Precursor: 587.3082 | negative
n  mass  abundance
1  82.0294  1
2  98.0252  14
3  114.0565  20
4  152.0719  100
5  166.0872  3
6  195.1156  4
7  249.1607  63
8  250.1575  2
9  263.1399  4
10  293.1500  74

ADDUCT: [2M-H]-
NEUTRAL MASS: 294.1580
FORMULA: C15H22N2O4
FRAGMENTS: 293.1500 C15H21N2O4-, 263.1399 C14H19N2O3-, 249.1607 C14H21N2O2-, 195.1156 C10H15N2O2-, 166.0872 C9H12NO2-, 152.0719 C8H10NO2-, 114.0565 C5H8NO2-, 98.0252 C4H4NO2-
GROUPS: carboxylic acid, amide, lactam, pyrrolidine
SMILES: O=C(O)C1CCN(C(=O)C2CC(=O)N(C3CCCC3)C2)C1
INSTRUMENT: Bruker timsTOF Pro 2
COLLISION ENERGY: 60 eV
CCS: 238.4
